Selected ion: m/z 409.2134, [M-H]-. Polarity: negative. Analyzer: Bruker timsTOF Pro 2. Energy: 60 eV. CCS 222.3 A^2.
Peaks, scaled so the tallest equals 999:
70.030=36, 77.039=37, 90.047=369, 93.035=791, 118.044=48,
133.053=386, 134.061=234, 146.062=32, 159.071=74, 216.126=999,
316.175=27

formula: C24H30N2O4
smiles: CC(C)(C)OC(=O)N1CCC(NC(=O)c2ccc(COc3ccccc3)cc2)CC1
